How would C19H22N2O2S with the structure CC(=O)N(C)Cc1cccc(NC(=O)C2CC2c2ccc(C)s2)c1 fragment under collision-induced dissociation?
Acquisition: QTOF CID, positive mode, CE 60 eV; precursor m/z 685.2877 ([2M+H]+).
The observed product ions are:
strong (>30%): 111.0265 [C6H7S+] 163.0217 [C9H7OS+] 172.0764 [C11H10NO+] 270.0956 [C16H16NOS+]
medium (5-30%): 106.0655 [C7H8N+] 123.0266 [C7H7S+] 137.0417 [C8H9S+] 144.0808 [C10H10N+] 146.0603 [C9H8NO+] 158.0610 [C10H8NO+] 165.0370 [C9H9OS+] 236.1076 242.1011 [C15H16NS+] 301.1380 [C17H21N2OS+]
Collision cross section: 248.6
